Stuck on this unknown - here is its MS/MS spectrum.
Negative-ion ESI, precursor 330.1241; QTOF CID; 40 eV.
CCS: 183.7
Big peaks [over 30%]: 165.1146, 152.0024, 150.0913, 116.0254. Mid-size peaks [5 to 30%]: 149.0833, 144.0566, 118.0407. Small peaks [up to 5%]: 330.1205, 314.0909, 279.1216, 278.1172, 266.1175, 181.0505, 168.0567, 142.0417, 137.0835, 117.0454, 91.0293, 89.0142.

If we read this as [M-H]-, the neutral should be 330.1241 + 1.0073 = 331.1314 Da.
Formula: C15H18ClN7, +0.5 ppm, RDBE 10 (one of 53 candidates at 10 ppm).
Diagnostic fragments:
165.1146 C8H13N4-, loss of C7H4ClN3
152.0024 C6H3ClN3-, loss of C9H14N4
150.0913 C7H10N4-, loss of C8H7ClN3
149.0833 C7H9N4-, loss of C8H8ClN3
144.0566 C8H6N3-, loss of C7H11ClN4
118.0407 C6H4N3-, loss of C9H13ClN4
116.0254 C6H2N3-, loss of C9H15ClN4
Putative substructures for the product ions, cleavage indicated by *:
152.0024 *N(*)c1ncc(C#N)cc1Cl
150.0913 *c1n[nH]c(C2CCN(*)CC2)n1
149.0833 *c1n[nH]c(C2CCN(*)CC2)n1
Result: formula C15H18ClN7, SMILES CN(C)c1n[nH]c(C2CCN(c3ncc(C#N)cc3Cl)CC2)n1
